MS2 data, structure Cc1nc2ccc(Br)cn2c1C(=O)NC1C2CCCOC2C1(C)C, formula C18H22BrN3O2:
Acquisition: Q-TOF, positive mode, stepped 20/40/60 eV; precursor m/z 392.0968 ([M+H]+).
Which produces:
155.9452 (11), 208.9716 (14), 209.9792 (11), 210.9848 (9), 236.9670 (18), 253.9933 (7), 308.0400 (12), 392.0986 (100)
CCS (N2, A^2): 185.8
